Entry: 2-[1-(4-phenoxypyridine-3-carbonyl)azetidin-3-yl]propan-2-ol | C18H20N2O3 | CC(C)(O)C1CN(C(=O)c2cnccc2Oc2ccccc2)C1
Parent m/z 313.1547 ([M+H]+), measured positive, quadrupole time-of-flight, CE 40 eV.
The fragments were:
strong (>30%): 313.155 227.082 200.071 198.055 122.024 121.040
medium (5-30%): 215.082 170.060
CCS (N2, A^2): 180.8
